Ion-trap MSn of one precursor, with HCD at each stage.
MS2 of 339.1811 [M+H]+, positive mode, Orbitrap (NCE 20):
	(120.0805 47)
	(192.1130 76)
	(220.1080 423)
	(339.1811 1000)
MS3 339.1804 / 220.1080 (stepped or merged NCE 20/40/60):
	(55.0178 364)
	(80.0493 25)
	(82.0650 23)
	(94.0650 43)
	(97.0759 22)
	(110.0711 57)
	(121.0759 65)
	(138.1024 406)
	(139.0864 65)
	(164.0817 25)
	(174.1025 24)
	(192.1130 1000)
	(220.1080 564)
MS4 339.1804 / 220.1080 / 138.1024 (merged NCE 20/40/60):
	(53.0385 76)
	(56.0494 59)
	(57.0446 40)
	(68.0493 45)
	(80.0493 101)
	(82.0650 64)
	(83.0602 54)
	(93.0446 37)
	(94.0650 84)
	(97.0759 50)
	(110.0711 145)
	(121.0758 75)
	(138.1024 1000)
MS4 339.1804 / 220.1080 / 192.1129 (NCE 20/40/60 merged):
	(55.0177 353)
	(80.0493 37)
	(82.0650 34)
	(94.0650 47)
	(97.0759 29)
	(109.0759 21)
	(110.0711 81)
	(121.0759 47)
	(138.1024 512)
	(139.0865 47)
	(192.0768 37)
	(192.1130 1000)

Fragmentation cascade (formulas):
C19H23N4O2+, minus C8H9N gives C11H14N3O2+, minus C4H2O2 gives C7H12N3+
C19H23N4O2+, minus C8H9N gives C11H14N3O2+, minus CO gives C10H14N3O+
Which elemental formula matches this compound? C19H22N4O2
Structural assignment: Cc1ccc(N2CC(C(=O)Nc3c4c(nn3C)CCC4)CC2=O)cc1
